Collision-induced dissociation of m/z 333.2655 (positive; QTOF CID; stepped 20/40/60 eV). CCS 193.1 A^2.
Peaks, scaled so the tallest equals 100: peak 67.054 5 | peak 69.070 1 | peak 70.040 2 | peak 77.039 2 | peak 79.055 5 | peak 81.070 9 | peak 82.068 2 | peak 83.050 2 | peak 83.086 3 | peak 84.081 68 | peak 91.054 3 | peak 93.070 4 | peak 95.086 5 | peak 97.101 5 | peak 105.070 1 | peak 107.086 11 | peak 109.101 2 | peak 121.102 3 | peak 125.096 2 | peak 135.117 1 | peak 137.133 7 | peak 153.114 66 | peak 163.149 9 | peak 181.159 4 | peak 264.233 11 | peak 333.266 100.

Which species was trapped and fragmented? [M+H]+. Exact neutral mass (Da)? 332.2576. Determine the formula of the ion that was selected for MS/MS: C19H33N4O+. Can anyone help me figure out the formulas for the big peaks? 264.233 C17H30NO+; 163.149 C12H19+; 153.114 C7H13N4+; 137.133 C10H17+; 107.086 C8H11+; 97.101 C7H13+; 84.081 C5H10N+; 81.070 C6H9+. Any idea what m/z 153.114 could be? C7H13N4+. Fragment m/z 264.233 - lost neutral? C2H3N3. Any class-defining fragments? 84.081 = tetrahydropyridinium (piperidine type). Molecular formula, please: C19H32N4O. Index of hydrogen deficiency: 6. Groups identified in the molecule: amide, piperidine. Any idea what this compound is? 2-(4-tert-butylcyclohexyl)-1-[4-(1H-1,2,4-triazol-1-yl)piperidin-1-yl]ethan-1-one. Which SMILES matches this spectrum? CC(C)(C)C1CCC(CC(=O)N2CCC(n3cncn3)CC2)CC1.
